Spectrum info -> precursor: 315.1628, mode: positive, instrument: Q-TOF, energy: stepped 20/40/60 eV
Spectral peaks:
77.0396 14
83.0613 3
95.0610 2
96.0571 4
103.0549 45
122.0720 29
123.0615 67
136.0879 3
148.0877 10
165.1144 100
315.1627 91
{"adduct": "[M+H]+", "formula": "C17H19FN4O", "smiles": "O=C(C(C)c1ccccc1F)N1CCN(c2cccnn2)CC1"}
